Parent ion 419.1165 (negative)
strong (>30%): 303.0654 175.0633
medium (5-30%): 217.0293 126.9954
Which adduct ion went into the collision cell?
[M-H]-
Formula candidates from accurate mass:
C24H21ClN2O3 (-0.7 ppm), C11H23Cl2F5N6O (+1.7 ppm), C12H24N2O14 (+2.4 ppm), C12H24ClF2N6O4P (-3.7 ppm); 109 CHNOPSFCl formulas within 5 ppm
What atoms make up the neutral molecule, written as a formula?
C24H21ClN2O3
Determine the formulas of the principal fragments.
303.0654 C16H14ClNO3-, 126.9954 C6H4ClO-
How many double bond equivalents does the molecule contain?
15
Proposed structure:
CC(C)(Oc1ccc(Cl)cc1)C(=O)Nc1ccc(OCc2ccc(C#N)cc2)cc1
Name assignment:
AMPK activator 4
Instrument:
Orbitrap ID-X
Collision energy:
NCE 20%
